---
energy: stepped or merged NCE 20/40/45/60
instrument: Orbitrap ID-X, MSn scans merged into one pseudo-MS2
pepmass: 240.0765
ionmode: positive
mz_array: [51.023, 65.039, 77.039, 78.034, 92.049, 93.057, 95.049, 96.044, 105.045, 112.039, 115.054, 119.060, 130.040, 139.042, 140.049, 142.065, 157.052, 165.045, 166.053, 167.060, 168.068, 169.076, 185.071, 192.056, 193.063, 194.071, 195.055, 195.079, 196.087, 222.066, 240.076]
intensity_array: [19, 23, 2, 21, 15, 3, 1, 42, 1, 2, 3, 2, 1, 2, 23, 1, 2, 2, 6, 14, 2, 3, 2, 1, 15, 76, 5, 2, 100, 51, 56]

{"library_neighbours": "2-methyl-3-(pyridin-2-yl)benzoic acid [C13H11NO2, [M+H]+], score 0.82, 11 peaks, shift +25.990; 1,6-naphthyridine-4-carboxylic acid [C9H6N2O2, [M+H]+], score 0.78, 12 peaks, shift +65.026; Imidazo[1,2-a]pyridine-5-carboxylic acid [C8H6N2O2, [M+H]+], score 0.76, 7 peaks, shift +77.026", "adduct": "[M+H]+", "formula": "C13H9N3O2", "groups": "carboxylic acid, benzene ring, pyridine, imidazole", "smiles": "O=C(O)c1cccnc1-n1cnc2ccccc21"}
